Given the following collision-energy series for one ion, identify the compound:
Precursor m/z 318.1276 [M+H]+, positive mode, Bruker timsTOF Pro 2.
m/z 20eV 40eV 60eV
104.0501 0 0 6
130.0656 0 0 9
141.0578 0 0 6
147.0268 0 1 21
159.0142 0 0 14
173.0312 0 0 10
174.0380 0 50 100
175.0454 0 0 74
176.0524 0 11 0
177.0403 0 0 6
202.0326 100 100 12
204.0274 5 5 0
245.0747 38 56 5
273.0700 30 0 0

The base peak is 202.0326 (C11H8NOS+) when the collision energy is low and 174.0380 (C10H8NS+) when it is high.
What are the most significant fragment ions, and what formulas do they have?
273.0700 C14H13N2O2S+; 245.0747 C13H13N2OS+; 202.0326 C11H8NOS+; 175.0454 C10H9NS+; 174.0380 C10H8NS+; 159.0142 C9H5NS+
Determine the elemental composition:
C16H19N3O2S
What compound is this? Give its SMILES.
CCNC(=O)C(C)NC(=O)c1ccc(-c2nc(C)cs2)cc1
